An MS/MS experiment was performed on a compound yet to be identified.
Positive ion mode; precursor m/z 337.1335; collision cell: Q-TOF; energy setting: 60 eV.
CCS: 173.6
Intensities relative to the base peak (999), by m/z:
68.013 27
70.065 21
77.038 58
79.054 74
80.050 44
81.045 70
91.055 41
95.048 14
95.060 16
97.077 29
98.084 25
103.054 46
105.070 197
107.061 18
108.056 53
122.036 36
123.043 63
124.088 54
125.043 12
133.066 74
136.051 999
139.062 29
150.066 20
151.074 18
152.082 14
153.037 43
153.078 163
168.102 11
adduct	[M+H]+
neutral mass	336.1256
precursor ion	C15H21N4O3S+
fragments	153.078 C6H9N4O+, 136.051 C6H6N3O+, 105.070 C8H9+
diagnostic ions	77.038 = phenyl
formula	C15H20N4O3S
rdbe	8
groups	amide, aniline nitrogen, sulfonamide, benzene ring, pyrazole
smiles	Cc1ccc(S(=O)(=O)Nc2c(C(C)C)n[nH]c2C(N)=O)cc1C
